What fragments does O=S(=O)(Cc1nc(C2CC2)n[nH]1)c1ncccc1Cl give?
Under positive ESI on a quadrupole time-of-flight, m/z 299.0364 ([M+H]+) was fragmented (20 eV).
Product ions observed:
[299.037]=1.00 [177.973]=0.66 [122.072]=0.55 [235.075]=0.26 [159.962]=0.20 [114.011]=0.09 [138.067]=0.07 [234.067]=0.04 [199.098]=0.03
CCS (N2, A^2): 163.8
